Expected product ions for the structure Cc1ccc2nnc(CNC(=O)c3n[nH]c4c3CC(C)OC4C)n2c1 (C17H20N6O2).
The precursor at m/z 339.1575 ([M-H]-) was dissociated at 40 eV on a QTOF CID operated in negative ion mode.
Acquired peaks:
Intense (> 30 %) at m/z 132.057 [C7H6N3-] 107.062 [C6H7N2-].
Moderate (5–30 %) at m/z 187.063 [C9H7N4O-] 295.133 [C15H15N6O-] 162.067 [C8H8N3O-].
Faint (≤ 5 %) at m/z 151.088 [C8H11N2O-] 206.093 [C10H12N3O2-] 134.048.
CCS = 185.2
